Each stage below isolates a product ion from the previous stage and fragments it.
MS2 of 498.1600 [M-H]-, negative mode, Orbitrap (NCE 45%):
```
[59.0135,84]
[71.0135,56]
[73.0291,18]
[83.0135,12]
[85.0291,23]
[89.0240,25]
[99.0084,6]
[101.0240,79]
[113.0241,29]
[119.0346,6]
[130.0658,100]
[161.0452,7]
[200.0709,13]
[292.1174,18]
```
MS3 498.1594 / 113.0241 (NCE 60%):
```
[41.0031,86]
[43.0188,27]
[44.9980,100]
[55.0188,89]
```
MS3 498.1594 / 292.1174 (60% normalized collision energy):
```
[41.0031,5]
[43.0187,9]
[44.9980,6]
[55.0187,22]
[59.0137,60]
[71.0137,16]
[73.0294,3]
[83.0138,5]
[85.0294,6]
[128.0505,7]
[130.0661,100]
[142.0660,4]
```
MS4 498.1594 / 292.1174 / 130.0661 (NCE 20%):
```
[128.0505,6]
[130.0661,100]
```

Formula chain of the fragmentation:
C22H28NO12-, minus C17H23NO9 gives C5H5O3-
C22H28NO12-, minus C7H10O7 gives C15H18NO5-, minus C6H10O5 gives C9H8N-
1. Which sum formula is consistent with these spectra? C22H29NO12
2. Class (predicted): Nucleosides, nucleotides, and analogues > Nucleoside and nucleotide analogues > 1-pyranosylindoles
3. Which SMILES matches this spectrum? O=C(O)Cc1cn(C2OC(CO)C(O)C(O)C2OC2OC(CO)C(O)C(O)C2O)c2ccccc12
